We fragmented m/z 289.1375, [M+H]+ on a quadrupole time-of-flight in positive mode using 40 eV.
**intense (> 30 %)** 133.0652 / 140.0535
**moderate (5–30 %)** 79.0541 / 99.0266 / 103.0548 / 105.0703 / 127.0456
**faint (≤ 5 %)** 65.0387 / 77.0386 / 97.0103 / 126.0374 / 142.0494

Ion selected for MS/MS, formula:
C16H21N2OS+
Fragment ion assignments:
140.0535 C7H10NS+; 133.0652 C9H9O+; 127.0456 C6H9NS+; 105.0703 C8H9+; 79.0541 C6H7+
Formula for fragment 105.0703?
C8H9+
Proposed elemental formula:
C16H20N2OS
Can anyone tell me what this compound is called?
N-[2-(2,4-dimethyl-1,3-thiazol-5-yl)ethyl]-4-ethylbenzamide
Connectivity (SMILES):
CCc1ccc(C(=O)NCCc2sc(C)nc2C)cc1
